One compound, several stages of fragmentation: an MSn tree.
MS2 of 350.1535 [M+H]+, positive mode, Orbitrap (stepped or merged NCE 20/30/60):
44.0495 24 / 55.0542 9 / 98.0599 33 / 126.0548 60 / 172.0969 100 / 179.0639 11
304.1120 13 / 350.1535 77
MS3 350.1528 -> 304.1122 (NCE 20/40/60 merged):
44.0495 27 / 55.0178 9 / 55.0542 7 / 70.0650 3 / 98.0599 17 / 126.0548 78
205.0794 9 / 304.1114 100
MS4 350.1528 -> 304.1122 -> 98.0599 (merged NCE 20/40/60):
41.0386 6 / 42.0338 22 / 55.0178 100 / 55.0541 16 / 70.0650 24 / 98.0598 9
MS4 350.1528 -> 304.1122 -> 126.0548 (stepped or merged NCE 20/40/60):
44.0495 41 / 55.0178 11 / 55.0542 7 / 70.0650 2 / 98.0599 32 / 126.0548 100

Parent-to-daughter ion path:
C17H24N3O3S+ -(C2H6O)-> C15H18N3O2S+ -(C10H10N2OS)-> C5H8NO+
C17H24N3O3S+ -(C2H6O)-> C15H18N3O2S+ -(C9H10N2S)-> C6H8NO2+
- Give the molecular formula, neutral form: C17H23N3O3S
- Structure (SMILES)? CCOC(=O)CCC(=O)NCCn1nc(C)c(-c2ccsc2)c1C
